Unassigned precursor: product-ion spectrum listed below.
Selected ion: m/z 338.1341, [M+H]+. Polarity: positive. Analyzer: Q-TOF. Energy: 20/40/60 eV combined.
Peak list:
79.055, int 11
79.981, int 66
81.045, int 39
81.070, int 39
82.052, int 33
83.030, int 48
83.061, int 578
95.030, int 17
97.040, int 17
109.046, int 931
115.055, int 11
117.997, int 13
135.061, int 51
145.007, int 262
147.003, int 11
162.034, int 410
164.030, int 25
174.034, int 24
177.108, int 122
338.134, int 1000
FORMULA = C16H20FN3O2S
SMILES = Cn1cc(S(=O)(=O)NCC2(c3ccc(F)cc3)CCCC2)cn1
NAME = N-{[1-(4-fluorophenyl)cyclopentyl]methyl}-1-methyl-1H-pyrazole-4-sulfonamide
